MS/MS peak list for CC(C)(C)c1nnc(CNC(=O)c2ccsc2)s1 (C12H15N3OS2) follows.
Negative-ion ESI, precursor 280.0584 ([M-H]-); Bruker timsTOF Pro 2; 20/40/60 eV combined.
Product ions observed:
strong (>30%): 196.984 280.059 [C12H14N3OS2-]
medium (5-30%): 112.981 138.001 [C6H4NOS-] 169.974
weak (<5%): 82.996 [C4H3S-] 116.054 126.002 [C5H4NOS-]
CCS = 170.5
